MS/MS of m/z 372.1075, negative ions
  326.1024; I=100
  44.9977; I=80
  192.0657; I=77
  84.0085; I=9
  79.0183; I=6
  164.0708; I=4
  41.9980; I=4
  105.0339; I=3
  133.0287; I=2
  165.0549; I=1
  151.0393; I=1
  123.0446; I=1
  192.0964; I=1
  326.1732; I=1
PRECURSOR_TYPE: [M+HCOO]-. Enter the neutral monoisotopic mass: 327.1107. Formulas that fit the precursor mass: C12H26NO3PS2 (+0.4 ppm), C12H18N5O4P (-1.1 ppm), C14H13N7O3 (+4.0 ppm), C18H17NO5 (-4.2 ppm), C14H13F4N5 (-4.3 ppm); 29 CHNOPSFCl formulas within 5 ppm. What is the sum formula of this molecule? C18H17NO5. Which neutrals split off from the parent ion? CH2O2 (formic acid from the adduct) to 326.1024. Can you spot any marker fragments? 41.9980 = cyanate. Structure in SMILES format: COc1cccc(C(=O)NCC(O)c2ccc(-c3ccco3)o2)c1. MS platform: Orbitrap ID-X. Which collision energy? NCE 15/20/60 merged.
